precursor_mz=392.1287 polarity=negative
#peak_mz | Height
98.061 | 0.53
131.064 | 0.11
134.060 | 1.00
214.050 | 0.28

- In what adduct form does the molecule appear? [M+HCOO]-
- Molecule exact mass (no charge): 347.1304
- Formula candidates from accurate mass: C15H15F2N7O (-0.3 ppm), C17H21N3O3S (+0.4 ppm), C13H24ClF2NO5 (-1.8 ppm), C14H19F2N3O5 (+3.5 ppm), C12H21F4N3O2S (+4.1 ppm); 38 CHNOPSFCl formulas within 5 ppm
- Molecular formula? C17H21N3O3S
- Inferred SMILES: C(C)(=O)c1ccc(NC(=O)CC2SC(=NCC)N(CC)C2=O)cc1
- Which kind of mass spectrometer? Orbitrap ID-X
- CE: 60% (normalized)
